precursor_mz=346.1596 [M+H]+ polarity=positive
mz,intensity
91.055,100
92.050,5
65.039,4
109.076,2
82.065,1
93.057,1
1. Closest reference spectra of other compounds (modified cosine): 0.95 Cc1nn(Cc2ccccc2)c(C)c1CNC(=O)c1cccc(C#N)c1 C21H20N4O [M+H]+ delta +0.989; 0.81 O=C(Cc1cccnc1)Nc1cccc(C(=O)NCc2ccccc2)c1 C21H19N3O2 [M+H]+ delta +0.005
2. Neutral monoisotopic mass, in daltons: 345.1511
3. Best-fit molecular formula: C18H23N3O2S
4. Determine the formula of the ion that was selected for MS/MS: C18H24N3O2S+
5. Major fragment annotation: 92.050 C6H6N+; 91.055 C7H7+; 65.039 C5H5+
6. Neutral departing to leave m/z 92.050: C12H18N2O2S
7. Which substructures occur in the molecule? secondary amine; sulfonamide; benzene ring; pyridine; piperidine
8. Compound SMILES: O=S(=O)(Cc1ccccc1)N1CCC(NCc2ccccn2)CC1
9. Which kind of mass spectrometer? Bruker timsTOF Pro 2
10. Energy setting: 60 eV
11. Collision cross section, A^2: 177.5
